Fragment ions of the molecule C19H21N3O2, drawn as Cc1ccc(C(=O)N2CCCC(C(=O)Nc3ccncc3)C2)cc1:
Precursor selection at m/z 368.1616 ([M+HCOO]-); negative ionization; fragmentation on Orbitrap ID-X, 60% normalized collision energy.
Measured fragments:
| m/z | rel. int. |
|---|---|
| 41.9981 | 63 |
| 44.9977 | 22 |
| 91.0548 | 54 |
| 93.0453 | 999 |
| 133.0653 | 202 |
| 134.0606 | 25 |
| 135.0446 | 169 |
| 160.0762 | 834 |
